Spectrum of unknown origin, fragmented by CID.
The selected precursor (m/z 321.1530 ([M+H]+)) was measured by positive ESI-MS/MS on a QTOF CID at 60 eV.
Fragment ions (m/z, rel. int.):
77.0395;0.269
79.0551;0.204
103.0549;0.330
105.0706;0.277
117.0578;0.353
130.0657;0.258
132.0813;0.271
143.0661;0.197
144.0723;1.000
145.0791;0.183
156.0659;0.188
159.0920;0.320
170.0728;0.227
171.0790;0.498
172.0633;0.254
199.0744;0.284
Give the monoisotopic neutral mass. 320.1449
What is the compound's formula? C16H18F2N4O
How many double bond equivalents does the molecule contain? 9
Tentative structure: Cc1ccc(-n2cc(NC(=O)N3CCC(F)(F)C3)cn2)c(C)c1
